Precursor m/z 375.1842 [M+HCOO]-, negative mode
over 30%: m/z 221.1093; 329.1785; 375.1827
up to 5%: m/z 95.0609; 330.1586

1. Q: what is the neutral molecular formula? C18H23FN4O
2. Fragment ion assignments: 329.1785 C18H22FN4O-; 221.1093 C12H14FN2O-
3. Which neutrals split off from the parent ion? CH2O2 (formic acid from the adduct) to 329.1785
4. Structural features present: urea; benzene ring; pyrazole; aryl fluoride
5. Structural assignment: Cn1nccc1CCNC(=O)NCC1(c2ccc(F)cc2)CCC1
6. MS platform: Bruker timsTOF Pro 2
7. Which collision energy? stepped 20/40/60 eV
8. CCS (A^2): 192.2
